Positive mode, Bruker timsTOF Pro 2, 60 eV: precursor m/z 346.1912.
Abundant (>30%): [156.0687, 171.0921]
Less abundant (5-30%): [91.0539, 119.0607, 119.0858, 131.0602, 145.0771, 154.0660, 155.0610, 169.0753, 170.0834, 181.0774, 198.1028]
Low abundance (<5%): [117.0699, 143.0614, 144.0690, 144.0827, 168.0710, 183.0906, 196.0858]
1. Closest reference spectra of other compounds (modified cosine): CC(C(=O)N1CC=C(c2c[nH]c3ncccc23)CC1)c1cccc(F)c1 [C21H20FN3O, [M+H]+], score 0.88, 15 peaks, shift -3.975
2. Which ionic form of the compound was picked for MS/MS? [M+H]+
3. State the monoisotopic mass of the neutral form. 345.1841
4. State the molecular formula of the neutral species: C22H23N3O
5. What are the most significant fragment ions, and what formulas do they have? 198.1028 C12H12N3+, 171.0921 C11H11N2+, 170.0834 C11H10N2+, 169.0753 C11H9N2+, 156.0687 C10H8N2+, 119.0858 C9H11+, 119.0607 C7H7N2+, 91.0539 C7H7+
6. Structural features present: amide; benzene ring; pyridine
7. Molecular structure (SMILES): Cc1cccc(C(C)C(=O)N2CC=C(c3c[nH]c4ncccc34)CC2)c1
